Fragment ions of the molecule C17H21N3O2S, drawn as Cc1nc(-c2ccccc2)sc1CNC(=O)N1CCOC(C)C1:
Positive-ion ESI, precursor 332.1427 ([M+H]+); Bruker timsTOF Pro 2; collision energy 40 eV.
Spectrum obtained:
      m/z intensité attribution
 188.0537        64 C11H10NS+
 189.0612       100 C11H11NS+
 231.0594       999 C12H11N2OS+
